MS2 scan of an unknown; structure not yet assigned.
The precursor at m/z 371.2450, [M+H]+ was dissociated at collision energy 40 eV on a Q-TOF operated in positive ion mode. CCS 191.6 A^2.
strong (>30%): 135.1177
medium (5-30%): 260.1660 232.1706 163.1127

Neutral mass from [M+H]+: 371.2450 - 1.0073 = 370.2377 Da.
How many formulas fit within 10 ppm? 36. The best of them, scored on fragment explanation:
C14H30N10S +0.4 ppm, 100%
C18H31FN4O3 -0.8 ppm, 100%
C21H30N4O2 +2.3 ppm, 100%
C16H31ClN8 +4.6 ppm, 100%
Explained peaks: C21H30N4O2 ties C14H30N10S. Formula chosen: C21H30N4O2 (+2.3 ppm, RDBE 9).
Consistent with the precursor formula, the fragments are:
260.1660 C16H22NO2+, loss of C5H9N3
232.1706 C15H22NO+, loss of C6H9N3O
163.1127 C11H15O+, loss of C10H16N4O
135.1177 C10H15+, loss of C11H16N4O2
Give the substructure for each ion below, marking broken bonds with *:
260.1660 *C(=O)C1CCCN1C(=O)C12CC3CC(CC(C3)C1)C2
232.1706 *C1CCCN1C(=O)C12CC3CC(CC(C3)C1)C2
163.1127 *C(=O)C12CC3CC(CC(C3)C1)C2
135.1177 *C12CC3CC(CC(C3)C1)C2
The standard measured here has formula C21H30N4O2 and structure O=C(NCCc1ncc[nH]1)C1CCCN1C(=O)C12CC3CC(CC(C3)C1)C2.
Isomeric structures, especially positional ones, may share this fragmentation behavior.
